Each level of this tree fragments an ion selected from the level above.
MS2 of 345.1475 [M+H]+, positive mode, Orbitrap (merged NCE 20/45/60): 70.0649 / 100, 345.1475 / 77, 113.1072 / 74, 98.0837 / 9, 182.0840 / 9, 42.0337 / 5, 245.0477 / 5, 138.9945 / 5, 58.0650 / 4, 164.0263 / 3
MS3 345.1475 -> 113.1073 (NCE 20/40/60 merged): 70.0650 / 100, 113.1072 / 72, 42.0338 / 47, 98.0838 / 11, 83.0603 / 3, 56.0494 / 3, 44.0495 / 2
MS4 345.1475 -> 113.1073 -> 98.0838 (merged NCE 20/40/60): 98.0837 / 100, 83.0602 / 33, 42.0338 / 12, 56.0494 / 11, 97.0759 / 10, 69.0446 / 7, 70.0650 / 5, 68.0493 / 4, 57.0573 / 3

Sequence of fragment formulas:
C18H22ClN4O+ -(C12H9ClN2O)-> C6H13N2+ -(CH3)-> C5H10N2+
1. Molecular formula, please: C18H21ClN4O
2. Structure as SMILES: CN1CCN(CC(C#N)Cc2cc(-c3ccccc3Cl)on2)CC1
